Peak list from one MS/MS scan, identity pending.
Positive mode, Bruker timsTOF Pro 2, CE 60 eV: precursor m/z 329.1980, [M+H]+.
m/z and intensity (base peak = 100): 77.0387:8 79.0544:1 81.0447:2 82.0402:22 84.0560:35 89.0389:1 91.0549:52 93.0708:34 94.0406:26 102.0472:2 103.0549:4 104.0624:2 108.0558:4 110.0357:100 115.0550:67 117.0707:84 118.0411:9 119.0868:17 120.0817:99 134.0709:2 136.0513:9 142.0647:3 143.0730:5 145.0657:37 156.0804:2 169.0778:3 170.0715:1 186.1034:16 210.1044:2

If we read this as [M+H]+, the neutral should be 329.1980 - 1.0073 = 328.1907 Da.
Accurate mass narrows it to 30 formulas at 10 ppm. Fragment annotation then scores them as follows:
C11H24N10S +0.3 ppm, 96%
C18H24N4O2 +2.4 ppm, 100%
C11H21FN10O +7.1 ppm, 97%
With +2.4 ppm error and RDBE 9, C18H24N4O2 fits the fragments better than the alternatives.
Reading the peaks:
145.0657 C10H9O+, loss of C8H16N4O
120.0817 C8H10N+, loss of C10H15N3O2
117.0707 C9H9+, loss of C9H16N4O2
115.0550 C9H7+, loss of C9H18N4O2
110.0357 C4H4N3O+, loss of C14H21NO
94.0406 C4H4N3+, loss of C14H21NO2
93.0708 C7H9+, loss of C11H16N4O2
91.0549 C7H7+, loss of C11H18N4O2; benzyl/tropylium
84.0560 C3H6N3+, loss of C15H19NO2
Annotation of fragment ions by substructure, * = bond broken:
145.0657 *C(=O)CC(*)c1ccc(C)cc1
120.0817 *NC(*)c1ccc(C)cc1
117.0707 *CC(*)c1ccc(C)cc1
115.0550 *CC(*)c1ccc(C)cc1
Annotated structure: 3-acetamido-3-(4-methylphenyl)-N-[1-(propan-2-yl)-1H-pyrazol-5-yl]propanamide (C18H24N4O2), CC(=O)NC(CC(=O)Nc1ccnn1C(C)C)c1ccc(C)cc1
